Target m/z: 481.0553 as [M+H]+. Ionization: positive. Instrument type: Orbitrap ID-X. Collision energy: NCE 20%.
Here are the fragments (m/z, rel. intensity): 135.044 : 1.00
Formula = C20H20N2O6S3
Diagnostic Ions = 135.044 = methylenedioxybenzyl or methoxybenzoyl
Smiles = CCS(=O)(=O)c1nc(S(=O)(=O)c2ccc(C)cc2)c(NCc2ccc3c(c2)OCO3)s1
